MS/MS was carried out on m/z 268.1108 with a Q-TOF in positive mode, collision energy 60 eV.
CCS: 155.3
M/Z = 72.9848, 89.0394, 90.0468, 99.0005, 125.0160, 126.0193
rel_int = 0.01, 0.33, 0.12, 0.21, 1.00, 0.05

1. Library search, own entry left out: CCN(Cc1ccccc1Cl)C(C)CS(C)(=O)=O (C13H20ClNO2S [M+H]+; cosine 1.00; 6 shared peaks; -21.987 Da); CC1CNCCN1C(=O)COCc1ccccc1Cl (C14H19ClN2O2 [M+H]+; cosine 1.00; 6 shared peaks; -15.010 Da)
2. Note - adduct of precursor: [M+H]+
3. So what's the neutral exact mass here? 267.1026
4. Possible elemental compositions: C12H17N3O2S (-2.3 ppm), C14H18ClNO2 (+3.4 ppm), C7H12F3N7O (-7.6 ppm), C10H22NO3PS (-8.5 ppm), C7H15ClFN7O (+9.2 ppm); 21 CHNOPSFCl formulas within 10 ppm
5. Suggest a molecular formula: C14H18ClNO2
6. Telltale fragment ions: 125.0160 = chlorobenzyl
7. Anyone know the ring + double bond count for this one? 6
8. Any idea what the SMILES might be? O=C(O)CN(Cc1ccccc1Cl)C1CCCC1
